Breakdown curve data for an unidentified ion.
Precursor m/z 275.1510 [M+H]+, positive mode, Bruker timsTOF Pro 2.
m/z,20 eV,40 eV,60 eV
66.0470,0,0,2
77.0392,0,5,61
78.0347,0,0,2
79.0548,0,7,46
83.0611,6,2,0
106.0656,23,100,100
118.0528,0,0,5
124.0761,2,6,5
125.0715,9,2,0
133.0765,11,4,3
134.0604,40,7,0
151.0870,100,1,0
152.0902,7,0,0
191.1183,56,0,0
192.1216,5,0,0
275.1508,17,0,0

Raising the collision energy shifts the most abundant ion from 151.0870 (C8H11N2O+) to 106.0656 (C7H8N+).
{"fragments": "191.1183 C11H15N2O+; 151.0870 C8H11N2O+; 134.0604 C8H8NO+; 133.0765 C8H9N2+; 106.0656 C7H8N+; 77.0392 C6H5+", "formula": "C14H18N4O2", "smiles": "CCc1ccnc(C(=O)NC(C)(C)c2noc(C)n2)c1", "name": "4-ethyl-N-[2-(5-methyl-1,2,4-oxadiazol-3-yl)propan-2-yl]pyridine-2-carboxamide"}
